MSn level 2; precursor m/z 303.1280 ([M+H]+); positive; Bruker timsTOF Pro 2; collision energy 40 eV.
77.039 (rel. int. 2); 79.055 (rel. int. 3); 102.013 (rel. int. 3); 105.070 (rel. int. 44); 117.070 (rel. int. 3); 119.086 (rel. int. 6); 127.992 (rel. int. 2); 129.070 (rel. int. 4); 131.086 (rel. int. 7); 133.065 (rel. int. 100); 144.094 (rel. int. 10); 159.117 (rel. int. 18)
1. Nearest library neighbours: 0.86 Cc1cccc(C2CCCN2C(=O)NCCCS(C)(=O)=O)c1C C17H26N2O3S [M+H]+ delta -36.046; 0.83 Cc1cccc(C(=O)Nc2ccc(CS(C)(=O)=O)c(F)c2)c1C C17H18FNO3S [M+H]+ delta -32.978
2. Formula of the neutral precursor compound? C15H18N4OS
3. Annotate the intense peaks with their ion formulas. 159.117 C12H15+, 144.094 C11H12+, 131.086 C10H11+, 119.086 C9H11+, 105.070 C8H9+
4. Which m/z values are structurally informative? 77.039 = phenyl
5. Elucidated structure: Cc1ccc(C)c(C2CCCN2C(=O)Nc2cnns2)c1
